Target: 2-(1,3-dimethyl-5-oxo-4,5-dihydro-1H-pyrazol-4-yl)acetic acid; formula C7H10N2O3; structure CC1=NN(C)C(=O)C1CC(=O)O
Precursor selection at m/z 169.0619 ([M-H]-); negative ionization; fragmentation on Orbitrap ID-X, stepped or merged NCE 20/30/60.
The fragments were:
41.9983[6]; 84.0452[28]; 110.0485[46]; 123.0561[43]; 125.0716[31]; 141.0666[14]; 151.0507[100]; 169.0611[64]
